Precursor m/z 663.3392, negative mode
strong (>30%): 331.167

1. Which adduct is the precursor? [2M-H]-
2. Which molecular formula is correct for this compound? C18H24N2O4
3. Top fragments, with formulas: 331.167 C18H23N2O4-
4. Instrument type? Bruker timsTOF Pro 2
5. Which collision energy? 20 eV
6. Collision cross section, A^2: 254.1
